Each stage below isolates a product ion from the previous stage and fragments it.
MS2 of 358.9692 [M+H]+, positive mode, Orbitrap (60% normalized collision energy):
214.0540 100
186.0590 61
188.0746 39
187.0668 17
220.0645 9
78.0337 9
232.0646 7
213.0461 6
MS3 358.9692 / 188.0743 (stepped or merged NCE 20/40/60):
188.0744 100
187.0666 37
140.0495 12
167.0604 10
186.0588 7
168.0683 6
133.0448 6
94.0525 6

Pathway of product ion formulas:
C12H9FIN2O2+, minus CIO2 gives C11H9FN2+
1. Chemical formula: C12H8FIN2O2
2. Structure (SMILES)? O=C(O)c1ccncc1Nc1ccc(I)cc1F
